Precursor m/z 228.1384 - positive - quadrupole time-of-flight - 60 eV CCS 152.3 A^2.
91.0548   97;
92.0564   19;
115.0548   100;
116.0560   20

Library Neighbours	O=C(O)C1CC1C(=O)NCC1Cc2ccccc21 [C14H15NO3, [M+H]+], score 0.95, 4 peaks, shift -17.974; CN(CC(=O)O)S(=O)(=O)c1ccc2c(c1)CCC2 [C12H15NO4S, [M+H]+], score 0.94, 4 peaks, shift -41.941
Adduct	[M+H-H2O]+
Formula	C15H19NO2
Fragments	115.0548 C9H7+, 91.0548 C7H7+
Groups	amide, alcohol, benzene ring
Smiles	C1=CCC(C(=O)NCC(CO)c2ccccc2)C1
